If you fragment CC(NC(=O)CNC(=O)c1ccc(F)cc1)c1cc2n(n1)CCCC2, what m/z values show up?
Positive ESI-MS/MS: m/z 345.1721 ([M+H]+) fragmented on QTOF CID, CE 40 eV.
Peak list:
M/Z	INTENSITY	Ion
107.0611	12.5
149.1078	100.0	C9H13N2+
